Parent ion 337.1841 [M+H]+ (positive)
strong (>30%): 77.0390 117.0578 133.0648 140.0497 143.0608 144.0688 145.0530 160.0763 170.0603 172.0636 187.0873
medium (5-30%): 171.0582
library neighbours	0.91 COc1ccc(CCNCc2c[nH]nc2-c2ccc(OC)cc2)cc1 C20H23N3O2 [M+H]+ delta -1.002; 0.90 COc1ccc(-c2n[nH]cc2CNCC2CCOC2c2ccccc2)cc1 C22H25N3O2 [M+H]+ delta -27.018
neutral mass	336.1762
formula	C17H22F2N4O
precursor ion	C17H23F2N4O+
fragments	172.0636 C10H8N2O+; 170.0603 C11H8NO+; 143.0608 C9H7N2+
smiles	COc1ccc(-c2n[nH]cc2CN2CCN(CC(F)F)CC2)cc1
instrument	Bruker timsTOF Pro 2
collision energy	60 eV
ccs	173.8
